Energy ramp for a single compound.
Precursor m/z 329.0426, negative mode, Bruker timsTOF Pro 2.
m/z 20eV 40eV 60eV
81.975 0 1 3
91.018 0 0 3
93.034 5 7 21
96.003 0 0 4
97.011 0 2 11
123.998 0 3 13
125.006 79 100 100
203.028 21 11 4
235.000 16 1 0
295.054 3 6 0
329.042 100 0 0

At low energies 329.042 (C16H13N2O2S2-) dominates the spectrum; 125.006 (C6H5OS-) does so at high energies.
PRECURSOR_TYPE:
[M-H]-
Which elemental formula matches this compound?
C16H14N2O2S2
Suggested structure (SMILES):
Cc1sc2nc(C3CSc4ccccc4O3)[nH]c(=O)c2c1C
